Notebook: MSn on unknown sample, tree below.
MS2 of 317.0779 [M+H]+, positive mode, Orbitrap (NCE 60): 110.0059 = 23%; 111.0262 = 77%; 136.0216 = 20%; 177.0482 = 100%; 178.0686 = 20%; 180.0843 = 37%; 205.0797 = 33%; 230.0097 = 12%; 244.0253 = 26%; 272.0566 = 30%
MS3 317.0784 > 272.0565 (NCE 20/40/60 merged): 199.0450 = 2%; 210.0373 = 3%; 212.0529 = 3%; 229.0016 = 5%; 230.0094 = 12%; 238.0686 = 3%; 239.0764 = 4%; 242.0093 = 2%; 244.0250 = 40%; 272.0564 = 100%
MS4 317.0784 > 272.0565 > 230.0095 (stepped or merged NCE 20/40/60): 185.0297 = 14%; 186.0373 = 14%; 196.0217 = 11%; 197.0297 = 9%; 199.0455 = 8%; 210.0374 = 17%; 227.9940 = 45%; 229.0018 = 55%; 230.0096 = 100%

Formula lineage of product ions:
C16H17N2OS2+ -(CH3NO)-> C15H14NS2+ -(C3H6)-> C12H8NS2+
Formula: C16H16N2OS2
Smiles: CC1N=C(c2cccs2)c2c(sc3c2CCCC3)NC1=O
